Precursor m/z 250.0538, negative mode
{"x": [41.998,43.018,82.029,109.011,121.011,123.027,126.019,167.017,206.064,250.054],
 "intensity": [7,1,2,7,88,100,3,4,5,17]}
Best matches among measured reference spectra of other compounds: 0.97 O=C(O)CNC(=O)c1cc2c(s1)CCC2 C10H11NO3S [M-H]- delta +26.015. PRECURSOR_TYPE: [M-H]-. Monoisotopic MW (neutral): 251.0616. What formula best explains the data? C12H13NO3S. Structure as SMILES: O=C(NC1(C(=O)O)CC1)c1cc2c(s1)CCC2. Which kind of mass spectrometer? Orbitrap ID-X. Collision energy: 30% (normalized).
